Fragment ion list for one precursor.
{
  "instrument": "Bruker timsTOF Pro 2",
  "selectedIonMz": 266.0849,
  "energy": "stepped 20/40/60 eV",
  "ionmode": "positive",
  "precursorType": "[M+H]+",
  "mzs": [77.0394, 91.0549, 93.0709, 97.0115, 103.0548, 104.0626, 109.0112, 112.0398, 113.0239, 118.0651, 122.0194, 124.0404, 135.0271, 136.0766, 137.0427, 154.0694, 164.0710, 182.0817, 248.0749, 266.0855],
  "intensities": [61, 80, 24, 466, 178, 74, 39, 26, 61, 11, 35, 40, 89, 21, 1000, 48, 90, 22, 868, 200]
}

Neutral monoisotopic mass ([M+H]+): 266.0849 - 1.0073 = 265.0776 Da
Formula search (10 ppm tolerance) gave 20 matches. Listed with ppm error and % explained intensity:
C13H15NO3S +1.4 ppm, 96%
C8H16ClN5OS +4.6 ppm, 86%
C7H16N5O2PS +5.2 ppm, 94%
Result: C13H15NO3S (+1.4 ppm, RDBE 7). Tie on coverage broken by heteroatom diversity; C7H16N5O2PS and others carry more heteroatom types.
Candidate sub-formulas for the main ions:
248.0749 C13H14NO2S+, loss of water (H2O)
164.0710 C9H10NO2+, loss of C4H6OS
154.0694 C8H12NS+, loss of C5H4O3
137.0427 C8H9S+, loss of C5H7NO3
135.0271 C8H7S+, loss of C5H9NO3
124.0404 C6H6NO2+, loss of C7H10OS
113.0239 C5H5O3+, loss of C8H11NS
109.0112 C6H5S+, loss of C7H11NO3
97.0115 C5H5S+, loss of C8H11NO3
Suggested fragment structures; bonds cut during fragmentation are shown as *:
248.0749 *C(=O)C1CC1C(=O)N1CCCC1c1ccsc1
164.0710 *C(=O)C1CC1C(=O)N1CCCC1*
154.0694 *N1CCCC1c1ccsc1
137.0427 *CCCC(*)c1ccsc1
The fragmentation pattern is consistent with O=C(O)C1CC1C(=O)N1CCCC1c1ccsc1, formula C13H15NO3S.
